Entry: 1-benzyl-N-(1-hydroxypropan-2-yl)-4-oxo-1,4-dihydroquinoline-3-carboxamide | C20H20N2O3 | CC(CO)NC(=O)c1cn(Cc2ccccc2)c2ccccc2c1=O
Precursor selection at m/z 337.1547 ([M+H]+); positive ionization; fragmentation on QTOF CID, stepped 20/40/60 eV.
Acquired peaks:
[
91.0544/100 [C7H7+]
262.0870/39 [C17H12NO2+]
280.0972/18
319.1448/17 [C20H19N2O2+]
337.1550/13 [C20H21N2O3+]
]
